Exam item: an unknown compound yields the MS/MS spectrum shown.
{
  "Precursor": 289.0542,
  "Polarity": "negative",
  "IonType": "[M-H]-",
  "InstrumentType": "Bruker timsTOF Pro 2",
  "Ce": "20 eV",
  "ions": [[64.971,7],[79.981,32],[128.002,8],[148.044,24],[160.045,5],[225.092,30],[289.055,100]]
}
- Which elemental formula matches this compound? C10H15ClN4O2S
- In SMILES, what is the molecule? CC1CN(c2ncncc2Cl)CC1CS(N)(=O)=O
- Name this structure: rac-[(3R,4R)-1-(5-chloropyrimidin-4-yl)-4-methylpyrrolidin-3-yl]methanesulfonamide
